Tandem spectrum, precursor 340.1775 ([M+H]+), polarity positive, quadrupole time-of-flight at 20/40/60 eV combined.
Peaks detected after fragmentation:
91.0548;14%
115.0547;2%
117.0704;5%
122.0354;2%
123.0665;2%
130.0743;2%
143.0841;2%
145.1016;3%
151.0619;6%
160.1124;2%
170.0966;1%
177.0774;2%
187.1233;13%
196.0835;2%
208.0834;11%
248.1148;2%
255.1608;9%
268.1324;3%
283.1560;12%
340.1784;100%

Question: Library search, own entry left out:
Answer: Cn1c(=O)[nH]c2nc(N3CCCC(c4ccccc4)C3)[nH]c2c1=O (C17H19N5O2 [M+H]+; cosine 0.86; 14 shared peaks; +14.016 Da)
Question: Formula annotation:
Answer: C18H21N5O2
Question: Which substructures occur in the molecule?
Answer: benzene ring, piperidine, imidazole, pyrimidine
Question: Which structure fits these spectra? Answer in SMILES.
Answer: Cn1c(=O)c2[nH]c(N3CCCC(c4ccccc4)C3)nc2n(C)c1=O
Question: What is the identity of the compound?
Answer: 1,3-dimethyl-8-(3-phenylpiperidin-1-yl)-2,3,6,7-tetrahydro-1H-purine-2,6-dione
